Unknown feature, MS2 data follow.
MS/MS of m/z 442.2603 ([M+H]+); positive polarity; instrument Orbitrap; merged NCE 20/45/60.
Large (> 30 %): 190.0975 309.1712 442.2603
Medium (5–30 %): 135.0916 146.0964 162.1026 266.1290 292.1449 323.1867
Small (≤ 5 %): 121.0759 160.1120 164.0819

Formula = C27H31N5O
Smiles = O=C(NCCN1CCc2ccccc2C1)c1ccnc(N2CCNC(c3ccccc3)C2)c1
Name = 2-(3-PHENYLPIPERAZIN-1-YL)-N-[2-(1,2,3,4-TETRAHYDROISOQUINOLIN-2-YL)ETHYL]PYRIDINE-4-CARBOXAMIDE
